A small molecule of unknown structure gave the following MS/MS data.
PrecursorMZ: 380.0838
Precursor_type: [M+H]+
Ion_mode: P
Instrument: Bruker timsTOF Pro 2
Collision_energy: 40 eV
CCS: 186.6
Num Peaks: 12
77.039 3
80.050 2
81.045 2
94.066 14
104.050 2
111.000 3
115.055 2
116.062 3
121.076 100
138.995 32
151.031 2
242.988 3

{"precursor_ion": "C17H19ClN3O3S+", "fragments": "121.076 C7H9N2+, 94.066 C6H8N+", "formula": "C17H18ClN3O3S", "groups": "amide; benzene ring; pyrazole; aryl chloride", "smiles": "O=C(NC1CCc2[nH]ncc2C1)C1(S(=O)(=O)c2ccc(Cl)cc2)CC1"}
